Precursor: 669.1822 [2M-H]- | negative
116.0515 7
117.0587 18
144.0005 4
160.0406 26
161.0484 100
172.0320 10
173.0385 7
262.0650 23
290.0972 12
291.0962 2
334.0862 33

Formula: C15H17N3O4S
Precursor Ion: C30H33N6O8S2-
Fragments: 290.0972 C14H16N3O2S-; 173.0385 C6H9N2O2S-; 160.0406 C9H6NO2-; 117.0587 C8H7N-; 116.0515 C8H6N-
Smiles: CCn1cc(S(=O)(=O)N2CCc3cc(C(=O)O)ccc32)nc1C
Instrument: Bruker timsTOF Pro 2
Collision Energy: 60 eV
Ccs: 237.4
